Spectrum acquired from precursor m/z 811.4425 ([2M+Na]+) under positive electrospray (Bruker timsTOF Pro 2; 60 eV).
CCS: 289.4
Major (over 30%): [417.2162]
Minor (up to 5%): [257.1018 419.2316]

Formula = C24H30N2O3
